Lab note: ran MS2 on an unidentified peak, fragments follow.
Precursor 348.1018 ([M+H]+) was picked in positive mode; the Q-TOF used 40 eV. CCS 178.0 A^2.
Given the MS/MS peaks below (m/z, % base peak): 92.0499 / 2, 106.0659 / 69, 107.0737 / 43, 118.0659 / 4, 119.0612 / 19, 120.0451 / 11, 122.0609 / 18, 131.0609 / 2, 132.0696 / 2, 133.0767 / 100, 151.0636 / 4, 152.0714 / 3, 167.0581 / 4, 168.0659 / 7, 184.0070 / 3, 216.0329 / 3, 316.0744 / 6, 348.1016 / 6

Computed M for [M+H]+: 348.1018 - 1.0073 = 347.0945
formula_candidates=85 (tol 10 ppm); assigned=C16H17N3O4S; error=+1.6 ppm; rdbe=10
Proposed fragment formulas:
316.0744 C15H14N3O3S+, loss of methanol (CH4O)
151.0636 C8H9NO2+, loss of C8H9N2O2S
133.0767 C8H9N2+, loss of C8H9NO4S
122.0609 C7H8NO+, loss of C9H10N2O3S
120.0451 C7H6NO+, loss of C9H12N2O3S
119.0612 C7H7N2+, loss of C9H11NO4S
118.0659 C8H8N+, loss of C8H10N2O4S
107.0737 C7H9N+, loss of C9H9N2O4S
106.0659 C7H8N+, loss of C9H10N2O4S
Structural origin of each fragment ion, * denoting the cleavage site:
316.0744 *C(=O)c1cc(S(=O)(=O)N2CCc3ccncc3C2)cnc1C
151.0636 *c1cnc(C)c(C(=O)OC)c1
133.0767 *N1CCc2ccncc2C1
122.0609 *C(=O)c1cc(*)cnc1C
Identification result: methyl 2-methyl-5-(1,2,3,4-tetrahydro-2,7-naphthyridine-2-sulfonyl)pyridine-3-carboxylate (C16H17N3O4S) with SMILES COC(=O)c1cc(S(=O)(=O)N2CCc3ccncc3C2)cnc1C.
